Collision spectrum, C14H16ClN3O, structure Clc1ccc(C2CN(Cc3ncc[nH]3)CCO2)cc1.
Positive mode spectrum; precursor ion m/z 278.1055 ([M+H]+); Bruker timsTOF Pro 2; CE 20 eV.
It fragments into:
{81.0452, 7} {86.0607, 3} {180.0579, 3} {197.0608, 2} {198.0684, 100} {210.0684, 71} {278.1058, 53}
CCS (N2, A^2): 167.1
